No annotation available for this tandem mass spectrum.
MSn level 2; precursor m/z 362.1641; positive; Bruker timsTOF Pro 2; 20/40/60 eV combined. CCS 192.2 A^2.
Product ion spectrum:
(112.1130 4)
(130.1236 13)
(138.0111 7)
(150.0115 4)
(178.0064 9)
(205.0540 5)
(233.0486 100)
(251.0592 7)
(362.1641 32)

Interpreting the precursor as [M+H]+ gives M = 362.1641 - 1.0073, i.e. 361.1568 Da.
68 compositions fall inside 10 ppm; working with C19H24ClN3O2 (+3.1 ppm; RDBE 9).
Fragment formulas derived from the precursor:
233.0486 C12H10ClN2O+, loss of C7H15NO
205.0540 C11H10ClN2+, loss of C8H15NO2
130.1236 C7H16NO+, loss of C12H9ClN2O
112.1130 C7H14N+, loss of C12H11ClN2O2
Verdict: [(2S,4S)-1-[2-(4-chlorophenyl)-5-ethyl-1H-imidazole-4-carbonyl]-2-methylpiperidin-4-yl]methanol, formula C19H24ClN3O2, SMILES CCc1[nH]c(-c2ccc(Cl)cc2)nc1C(=O)N1CCC(CO)CC1C.
